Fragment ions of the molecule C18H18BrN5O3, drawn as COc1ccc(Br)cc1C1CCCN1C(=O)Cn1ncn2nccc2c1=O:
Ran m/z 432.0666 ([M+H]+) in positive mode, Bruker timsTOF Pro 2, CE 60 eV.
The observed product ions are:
mass	RelativeIntensity	assignment
95.0251	58
115.0543	3	C9H7+
117.0705	7	C9H9+
129.0704	5	C10H9+
144.0572	6
145.0662	21	C10H9O+
149.0465	100	C6H5N4O+
159.0815	11	C11H11O+
160.0888	19
Ion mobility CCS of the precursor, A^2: 186.7
